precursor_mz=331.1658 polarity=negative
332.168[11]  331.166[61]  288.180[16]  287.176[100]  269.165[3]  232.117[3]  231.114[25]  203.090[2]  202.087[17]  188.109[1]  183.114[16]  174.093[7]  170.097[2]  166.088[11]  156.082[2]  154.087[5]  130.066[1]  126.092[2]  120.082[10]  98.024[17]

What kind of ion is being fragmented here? [M-H]-. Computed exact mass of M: 332.1736. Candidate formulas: C18H24N2O4 (-1.6 ppm), C18H27ClF2O (+3.7 ppm), C14H20N8O2 (+6.5 ppm), C16H29O5P (-6.6 ppm); 36 CHNOPSFCl formulas within 10 ppm. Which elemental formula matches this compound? C18H24N2O4. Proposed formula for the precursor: C18H23N2O4-. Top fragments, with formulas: 287.176 C17H23N2O2-; 231.114 C13H15N2O2-; 98.024 C4H4NO2-. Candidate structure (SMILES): Cc1cc(C)c(C(=O)O)cc1NC(=O)C1CC(=O)N(CC(C)C)C1. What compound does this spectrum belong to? 2,4-dimethyl-5-[1-(2-methylpropyl)-5-oxopyrrolidine-3-amido]benzoic acid. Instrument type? Bruker timsTOF Pro 2. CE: stepped 20/40/60 eV. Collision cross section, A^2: 195.5.
